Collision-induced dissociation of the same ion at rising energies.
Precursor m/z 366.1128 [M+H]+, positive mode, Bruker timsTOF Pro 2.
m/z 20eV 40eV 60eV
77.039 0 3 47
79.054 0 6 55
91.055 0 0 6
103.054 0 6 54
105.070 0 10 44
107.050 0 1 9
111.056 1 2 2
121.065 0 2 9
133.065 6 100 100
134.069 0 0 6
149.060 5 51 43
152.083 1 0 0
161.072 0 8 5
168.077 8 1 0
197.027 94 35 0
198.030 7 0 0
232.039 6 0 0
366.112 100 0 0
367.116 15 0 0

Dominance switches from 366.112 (C16H20N3O5S+) to 133.065 (C9H9O+) across the collision energy range.
1. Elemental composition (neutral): C16H19N3O5S
2. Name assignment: 2-(5-methyl-1,3,4-oxadiazol-2-yl)-4-[(2-methyl-2,3-dihydro-1-benzofuran-5-yl)sulfonyl]morpholine
3. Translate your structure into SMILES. Cc1nnc(C2CN(S(=O)(=O)c3ccc4c(c3)CC(C)O4)CCO2)o1
